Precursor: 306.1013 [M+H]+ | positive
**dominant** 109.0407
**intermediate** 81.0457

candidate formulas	C12H17ClFN3O3 (-0.7 ppm), C15H16ClN3O2 (+3.0 ppm), C9H18ClF2N3O4 (-4.5 ppm); 48 CHNOPSFCl formulas within 10 ppm
formula	C15H16ClN3O2
fragments	81.0457 C4H5N2+
smiles	Cn1cnc(C(=O)N2CCC(Oc3ccccc3Cl)C2)c1
instrument	Bruker timsTOF Pro 2
collision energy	60 eV
ccs	166.4
